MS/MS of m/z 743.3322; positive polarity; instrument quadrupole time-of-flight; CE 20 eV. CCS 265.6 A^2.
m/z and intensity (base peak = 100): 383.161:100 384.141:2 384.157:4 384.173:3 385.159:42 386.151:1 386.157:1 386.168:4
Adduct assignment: [2M+Na]+. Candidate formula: C19H25ClN4O.
